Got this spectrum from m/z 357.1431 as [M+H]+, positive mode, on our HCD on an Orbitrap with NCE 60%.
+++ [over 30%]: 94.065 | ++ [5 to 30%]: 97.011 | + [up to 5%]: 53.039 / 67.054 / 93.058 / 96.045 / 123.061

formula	C20H21FN2OS
fragments	97.011 C5H5S+, 94.065 C6H8N+
smiles	N(Cc1cccs1)(Cc1cccn1C)C(=O)CCc1ccccc1F
